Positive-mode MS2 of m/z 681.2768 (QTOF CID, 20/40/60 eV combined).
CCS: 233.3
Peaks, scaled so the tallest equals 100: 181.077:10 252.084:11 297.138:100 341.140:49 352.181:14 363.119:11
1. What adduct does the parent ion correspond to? [2M+H]+
2. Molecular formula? C18H17FN4O2
3. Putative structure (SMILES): CC(=O)Nc1ccc(F)c(NCc2nnc(Cc3ccccc3)o2)c1
